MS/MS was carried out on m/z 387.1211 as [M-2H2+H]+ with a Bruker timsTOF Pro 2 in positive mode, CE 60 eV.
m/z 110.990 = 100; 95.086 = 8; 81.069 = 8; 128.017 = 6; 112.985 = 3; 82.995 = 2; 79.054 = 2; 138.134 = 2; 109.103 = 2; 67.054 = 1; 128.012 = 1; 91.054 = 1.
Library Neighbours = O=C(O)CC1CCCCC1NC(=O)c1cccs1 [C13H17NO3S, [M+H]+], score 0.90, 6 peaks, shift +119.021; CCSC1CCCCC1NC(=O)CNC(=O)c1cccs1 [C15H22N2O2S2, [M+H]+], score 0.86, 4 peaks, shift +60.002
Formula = C20H26N2O2S2
Smiles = CC1(C)CC(NC(=O)c2cccs2)CC(C)(CNC(=O)c2cccs2)C1
